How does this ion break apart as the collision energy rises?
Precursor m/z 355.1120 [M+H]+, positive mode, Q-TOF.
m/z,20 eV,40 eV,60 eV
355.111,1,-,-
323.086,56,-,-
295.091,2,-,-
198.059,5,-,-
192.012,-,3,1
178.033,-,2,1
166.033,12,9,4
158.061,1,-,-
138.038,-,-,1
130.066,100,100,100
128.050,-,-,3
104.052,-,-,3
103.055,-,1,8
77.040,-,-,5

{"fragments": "323.086 C18H15N2O2S+, 166.033 C8H8NOS+, 130.066 C9H8N+", "formula": "C19H18N2O3S", "smiles": "COC(=O)c1c(NC(=O)Cc2c[nH]c3ccccc23)sc2c1CCC2"}
